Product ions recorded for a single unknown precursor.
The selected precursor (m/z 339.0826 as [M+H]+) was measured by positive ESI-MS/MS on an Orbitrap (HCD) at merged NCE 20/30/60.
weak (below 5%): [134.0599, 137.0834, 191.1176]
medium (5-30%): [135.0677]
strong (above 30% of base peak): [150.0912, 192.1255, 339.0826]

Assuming [M+H]+, what neutral mass results? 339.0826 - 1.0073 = 338.0753 Da.
Even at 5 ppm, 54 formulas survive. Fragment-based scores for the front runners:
C9H19N6O2PS2 +1.4 ppm, 100%
C15H18N2O3S2 -1.7 ppm, 100%
C11H15FN2O9 -2.5 ppm, 100%
Both C15H18N2O3S2 and C11H15FN2O9 account for the product ions equally. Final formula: C15H18N2O3S2 (-1.7 ppm, RDBE 8).
Assigned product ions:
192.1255 C11H16N2O+, loss of C4H3O2S2
150.0912 C9H12NO+, loss of C6H7NO2S2
135.0677 C8H9NO+, loss of C7H10NO2S2
134.0599 C8H8NO+, loss of C7H11NO2S2
Bond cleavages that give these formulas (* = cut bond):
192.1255 *N1CCN(c2ccccc2OC)CC1
Answer: 1-(2-Methoxy-phenyl)-4-(thiophene-2-sulfonyl)-piperazine; C15H18N2O3S2; COc1ccccc1N1CCN(S(=O)(=O)c2cccs2)CC1
